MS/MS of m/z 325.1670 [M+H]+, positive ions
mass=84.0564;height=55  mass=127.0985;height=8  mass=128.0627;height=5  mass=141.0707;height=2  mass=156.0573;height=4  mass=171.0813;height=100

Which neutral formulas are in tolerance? C9H22FN8O2P (+3.0 ppm), C18H20N4O2 (+3.4 ppm), C15H24N4O2S (-7.0 ppm), C15H26F2O3S (+8.2 ppm); 32 CHNOPSFCl formulas within 10 ppm
Which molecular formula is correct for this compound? C18H20N4O2
Structure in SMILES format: COc1ccc2cccc(CC(=O)N(C)Cc3ncnn3C)c2c1
Name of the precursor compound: 2-(7-methoxynaphthalen-1-yl)-N-methyl-N-[(1-methyl-1H-1,2,4-triazol-5-yl)methyl]acetamide
Instrument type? Bruker timsTOF Pro 2
CE: 40 eV
CCS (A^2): 169.2
